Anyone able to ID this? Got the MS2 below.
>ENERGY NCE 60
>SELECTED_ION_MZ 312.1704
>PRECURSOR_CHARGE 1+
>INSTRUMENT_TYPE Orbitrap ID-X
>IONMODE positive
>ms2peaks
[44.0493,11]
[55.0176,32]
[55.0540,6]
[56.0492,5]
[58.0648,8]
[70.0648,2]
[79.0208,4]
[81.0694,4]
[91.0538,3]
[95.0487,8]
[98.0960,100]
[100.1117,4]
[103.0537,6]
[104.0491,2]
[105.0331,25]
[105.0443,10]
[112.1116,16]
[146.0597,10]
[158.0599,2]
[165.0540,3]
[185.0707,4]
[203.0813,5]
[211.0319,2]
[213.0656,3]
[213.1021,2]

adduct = [M+H]+
formula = C18H21N3O2
name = 3-(2-(azepan-1-yl)-2-oxoethyl)-6-phenylpyrimidin-4(3H)-one
smiles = C1CCCN(C(=O)Cn2cnc(-c3ccccc3)cc2=O)CC1
